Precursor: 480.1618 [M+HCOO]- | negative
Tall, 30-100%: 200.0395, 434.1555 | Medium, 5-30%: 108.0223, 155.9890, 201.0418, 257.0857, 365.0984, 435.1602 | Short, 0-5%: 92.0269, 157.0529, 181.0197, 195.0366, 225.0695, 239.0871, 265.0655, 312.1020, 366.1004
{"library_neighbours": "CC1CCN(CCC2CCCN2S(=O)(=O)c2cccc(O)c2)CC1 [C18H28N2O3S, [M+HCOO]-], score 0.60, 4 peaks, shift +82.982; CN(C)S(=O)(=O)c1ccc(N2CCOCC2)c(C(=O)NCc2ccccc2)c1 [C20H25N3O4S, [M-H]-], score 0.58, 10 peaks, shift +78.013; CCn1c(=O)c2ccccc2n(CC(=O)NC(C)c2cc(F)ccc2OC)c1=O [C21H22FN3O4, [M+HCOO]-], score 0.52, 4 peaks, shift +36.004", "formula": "C21H26FN3O4S", "precursor_ion": "C22H27FN3O6S-", "fragments": "434.1555 C21H25FN3O4S-; 365.0984 C17H18FN2O4S-; 265.0655 C12H13N2O3S-", "smiles": "CN(C)S(=O)(=O)c1ccc(N2CCOCC2)c(C(=O)NCCc2ccc(F)cc2)c1", "name": "5-(dimethylsulfamoyl)-N-[2-(4-fluorophenyl)ethyl]-2-(morpholin-4-yl)benzamide", "instrument": "Bruker timsTOF Pro 2", "collision_energy": "stepped 20/40/60 eV", "ccs": "206.8"}
